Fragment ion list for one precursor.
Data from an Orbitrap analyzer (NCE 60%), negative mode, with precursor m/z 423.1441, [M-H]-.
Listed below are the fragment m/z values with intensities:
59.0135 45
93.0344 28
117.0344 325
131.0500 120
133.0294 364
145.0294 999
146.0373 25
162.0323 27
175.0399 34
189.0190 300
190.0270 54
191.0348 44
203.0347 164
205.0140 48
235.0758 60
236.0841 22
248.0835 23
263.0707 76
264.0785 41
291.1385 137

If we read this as [M-H]-, the neutral should be 423.1441 + 1.0073 = 424.1514 Da.
A 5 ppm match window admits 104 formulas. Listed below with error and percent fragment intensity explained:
C16H27F2N4O3PS +1.0 ppm, 98%
C22H26F2O4S -1.4 ppm, 100%
C24H24O7 -1.9 ppm, 100%
Tie-break: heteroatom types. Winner C24H24O7 (-1.9 ppm, RDBE 13); runner-up C22H26F2O4S needs more element kinds.
MS2 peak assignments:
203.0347 C11H7O4-, loss of C13H16O3
189.0190 C10H5O4-, loss of C14H18O3
145.0294 C9H5O2-, loss of C15H18O5
133.0294 C8H5O2-, loss of C16H18O5
117.0344 C8H5O-, loss of C16H18O6
Natural-product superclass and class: Shikimates and Phenylpropanoids / Lignans
What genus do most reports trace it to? Aspergillus
Confirmed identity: butyrolactone i, C24H24O7, C1(Cc2ccc(O)c(CC=C(C)C)c2)(C(=O)OC)OC(=O)C(O)=C1c1ccc(O)cc1
